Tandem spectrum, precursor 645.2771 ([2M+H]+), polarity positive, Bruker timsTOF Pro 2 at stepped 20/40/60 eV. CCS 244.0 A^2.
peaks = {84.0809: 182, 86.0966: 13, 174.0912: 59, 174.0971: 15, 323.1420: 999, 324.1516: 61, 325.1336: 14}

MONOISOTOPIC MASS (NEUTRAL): 322.1351. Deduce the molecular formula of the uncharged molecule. C16H22N2O3S. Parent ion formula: C32H45N4O6S2+. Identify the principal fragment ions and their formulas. 323.1420 C16H23N2O3S+, 174.0912 C11H12NO+, 84.0809 C5H10N+. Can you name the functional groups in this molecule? amide, sulfonamide, benzene ring, piperidine. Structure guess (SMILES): O=C(Nc1cccc(S(=O)(=O)N2CCCCC2)c1)C1CCC1. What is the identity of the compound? N-[3-(piperidine-1-sulfonyl)phenyl]cyclobutanecarboxamide.
